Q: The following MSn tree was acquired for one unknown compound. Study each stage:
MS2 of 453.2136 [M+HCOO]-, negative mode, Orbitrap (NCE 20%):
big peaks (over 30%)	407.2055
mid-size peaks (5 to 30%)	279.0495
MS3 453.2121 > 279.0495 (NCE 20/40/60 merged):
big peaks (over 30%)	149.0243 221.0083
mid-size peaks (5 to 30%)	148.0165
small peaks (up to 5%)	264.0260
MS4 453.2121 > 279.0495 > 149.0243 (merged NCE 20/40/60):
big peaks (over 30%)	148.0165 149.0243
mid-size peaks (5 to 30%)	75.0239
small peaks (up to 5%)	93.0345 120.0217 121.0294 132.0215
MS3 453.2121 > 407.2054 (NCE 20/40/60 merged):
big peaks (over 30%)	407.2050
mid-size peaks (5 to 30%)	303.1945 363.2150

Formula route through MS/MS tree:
C23H33O9- -(CH2O2)-> C22H31O7-
{"formula": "C22H32O7", "smiles": "CC(=O)OC1C(O)C2C(C)C3=CC(=O)OC3(O)CC2C2(C)CCCC(C)(CO)C12"}
